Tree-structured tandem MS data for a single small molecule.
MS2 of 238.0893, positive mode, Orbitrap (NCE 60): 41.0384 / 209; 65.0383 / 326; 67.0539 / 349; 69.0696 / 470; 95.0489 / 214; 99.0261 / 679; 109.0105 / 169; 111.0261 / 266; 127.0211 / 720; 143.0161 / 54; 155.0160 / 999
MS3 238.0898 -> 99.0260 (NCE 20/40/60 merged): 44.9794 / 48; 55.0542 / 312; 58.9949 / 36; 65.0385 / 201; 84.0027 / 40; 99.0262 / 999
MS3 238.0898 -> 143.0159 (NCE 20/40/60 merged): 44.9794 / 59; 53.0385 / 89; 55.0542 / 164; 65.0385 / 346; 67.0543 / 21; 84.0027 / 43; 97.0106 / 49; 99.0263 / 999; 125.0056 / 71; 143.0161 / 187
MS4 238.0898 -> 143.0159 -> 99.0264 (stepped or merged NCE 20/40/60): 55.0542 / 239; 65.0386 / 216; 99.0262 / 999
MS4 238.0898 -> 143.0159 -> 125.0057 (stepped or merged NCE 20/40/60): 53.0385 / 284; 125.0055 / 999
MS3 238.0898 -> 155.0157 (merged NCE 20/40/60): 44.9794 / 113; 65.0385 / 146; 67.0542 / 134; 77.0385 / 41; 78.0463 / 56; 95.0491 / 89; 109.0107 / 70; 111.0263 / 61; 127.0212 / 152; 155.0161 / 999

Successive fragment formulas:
C12H16NO2S+ -(C7H9NO2)-> C5H7S+
C12H16NO2S+ -(C6H9N)-> C6H7O2S+ -(CO2)-> C5H7S+
C12H16NO2S+ -(C6H9N)-> C6H7O2S+ -(H2O)-> C6H5OS+
C12H16NO2S+ -(C5H9N)-> C7H7O2S+
Q: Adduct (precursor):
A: [M+H]+
Q: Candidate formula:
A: C12H15NO2S
Q: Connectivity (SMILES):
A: O=C(O)c1cc2c(s1)CN(C1CCCC1)C2
